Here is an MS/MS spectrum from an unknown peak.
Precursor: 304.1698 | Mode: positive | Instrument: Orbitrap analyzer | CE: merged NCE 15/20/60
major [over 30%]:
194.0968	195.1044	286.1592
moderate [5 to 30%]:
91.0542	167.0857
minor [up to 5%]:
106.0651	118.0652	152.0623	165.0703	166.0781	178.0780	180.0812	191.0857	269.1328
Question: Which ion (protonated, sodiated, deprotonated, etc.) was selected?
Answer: [M+H]+
Question: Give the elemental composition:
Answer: C21H21NO
Question: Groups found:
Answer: alcohol, primary amine, benzene ring
Question: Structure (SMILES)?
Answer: c1(CC(N)C(O)(c2ccccc2)c2ccccc2)ccccc1
